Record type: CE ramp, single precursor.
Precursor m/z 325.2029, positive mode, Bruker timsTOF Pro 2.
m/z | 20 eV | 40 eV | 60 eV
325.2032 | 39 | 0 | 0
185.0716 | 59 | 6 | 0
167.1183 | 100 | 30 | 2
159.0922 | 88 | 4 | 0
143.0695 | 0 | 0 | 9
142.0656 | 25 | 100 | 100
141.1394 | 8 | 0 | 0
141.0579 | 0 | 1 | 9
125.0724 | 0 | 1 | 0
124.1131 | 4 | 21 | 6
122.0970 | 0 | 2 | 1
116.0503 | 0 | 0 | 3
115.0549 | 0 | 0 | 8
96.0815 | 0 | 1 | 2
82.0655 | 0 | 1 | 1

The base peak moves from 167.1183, C9H15N2O+, at the lowest energy to 142.0656, C10H8N+, at the highest.
1. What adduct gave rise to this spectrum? [M+H]+
2. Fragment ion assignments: 185.0716 C11H9N2O+; 167.1183 C9H15N2O+; 159.0922 C10H11N2+; 142.0656 C10H8N+; 124.1131 C8H14N+
3. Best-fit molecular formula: C19H24N4O
4. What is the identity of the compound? 1-(1-cyclopropylpiperidin-4-yl)-3-[(quinolin-8-yl)methyl]urea
5. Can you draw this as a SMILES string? c1ccc2cccc(CNC(=O)NC3CCN(C4CC4)CC3)c2n1
